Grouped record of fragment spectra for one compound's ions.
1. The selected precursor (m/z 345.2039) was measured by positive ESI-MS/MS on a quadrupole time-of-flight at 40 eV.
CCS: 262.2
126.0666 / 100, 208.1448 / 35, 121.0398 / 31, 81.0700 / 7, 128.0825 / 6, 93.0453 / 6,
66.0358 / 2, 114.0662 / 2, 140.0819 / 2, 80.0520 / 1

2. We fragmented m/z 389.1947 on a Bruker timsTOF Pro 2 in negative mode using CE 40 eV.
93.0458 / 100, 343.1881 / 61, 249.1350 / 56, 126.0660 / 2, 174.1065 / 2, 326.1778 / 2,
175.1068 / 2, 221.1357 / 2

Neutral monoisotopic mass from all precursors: 344.1966 from 345.2039 as [M+H]+, 344.1965 from 389.1947 as [M+HCOO]-.
formula	C17H24N6O2
fragments	from the [M+HCOO]- precursor, 343.1881 C17H23N6O2-; 249.1350 C12H17N4O2-; 93.0458 C5H5N2-
smiles	Cc1ncncc1C(=O)NC1CCCCC1Cc1nn(C)c(=O)n1C
